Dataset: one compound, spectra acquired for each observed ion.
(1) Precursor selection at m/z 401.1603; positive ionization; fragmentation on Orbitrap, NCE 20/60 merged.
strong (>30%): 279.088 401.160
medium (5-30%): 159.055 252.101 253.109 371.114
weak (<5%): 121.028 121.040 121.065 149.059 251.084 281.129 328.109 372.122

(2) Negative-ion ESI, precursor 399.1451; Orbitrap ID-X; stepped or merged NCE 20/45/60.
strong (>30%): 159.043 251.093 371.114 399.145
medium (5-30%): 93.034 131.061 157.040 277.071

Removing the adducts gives 400.1530 from 401.1603 as [M+H]+; 400.1524 from 399.1451 as [M-H]-.
formula: C23H20N4O3
fragments: from the [M+H]+ precursor, 372.122 C21H16N4O3+, 371.114 C21H15N4O3+, 279.088 C15H11N4O2+, 253.109 C14H13N4O+, 149.059 C9H9O2+
smiles: CCOc1ccccc1C(=O)Nc1ccc(-n2c(C)nc3ncccc3c2=O)cc1
